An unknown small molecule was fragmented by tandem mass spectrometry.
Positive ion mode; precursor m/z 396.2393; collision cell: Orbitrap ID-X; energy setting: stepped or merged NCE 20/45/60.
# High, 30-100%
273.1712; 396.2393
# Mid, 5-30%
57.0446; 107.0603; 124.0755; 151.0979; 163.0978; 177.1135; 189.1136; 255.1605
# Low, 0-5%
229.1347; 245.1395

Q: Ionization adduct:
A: [M+H]+
Q: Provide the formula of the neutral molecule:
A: C22H29N5O2
Q: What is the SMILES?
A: C1CC(CCC(=O)Nc2cccc(OC)c2)CCN1c1cc(NC2CC2)ncn1
